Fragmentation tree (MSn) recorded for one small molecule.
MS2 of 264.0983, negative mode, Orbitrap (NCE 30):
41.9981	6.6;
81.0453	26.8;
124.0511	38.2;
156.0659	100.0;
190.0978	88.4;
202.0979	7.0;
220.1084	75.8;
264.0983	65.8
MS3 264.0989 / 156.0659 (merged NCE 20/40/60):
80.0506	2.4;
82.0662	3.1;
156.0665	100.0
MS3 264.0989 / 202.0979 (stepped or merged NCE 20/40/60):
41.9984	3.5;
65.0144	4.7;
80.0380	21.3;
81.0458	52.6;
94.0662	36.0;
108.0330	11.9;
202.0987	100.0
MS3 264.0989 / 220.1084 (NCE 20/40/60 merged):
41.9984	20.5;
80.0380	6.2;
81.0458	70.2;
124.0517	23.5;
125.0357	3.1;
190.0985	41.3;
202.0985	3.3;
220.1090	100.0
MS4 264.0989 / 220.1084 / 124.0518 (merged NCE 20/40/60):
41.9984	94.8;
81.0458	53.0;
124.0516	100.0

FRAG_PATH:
C12H14N3O4-, minus C5H4N2O gives C7H10NO3-
C12H14N3O4-, minus CH2O3 gives C11H12N3O-
C12H14N3O4-, minus CO2 gives C11H14N3O2-, minus C6H8O gives C5H6N3O-
ADDUCT	[M-H]-
FORMULA	C12H15N3O4
NAME	rac-(3aR,6aR)-5-(2-methyl-1H-imidazole-4-carbonyl)-hexahydro-1H-furo[3,4-c]pyrrole-3a-carboxylic acid
SMILES	Cc1nc(C(=O)N2CC3COCC3(C(=O)O)C2)c[nH]1
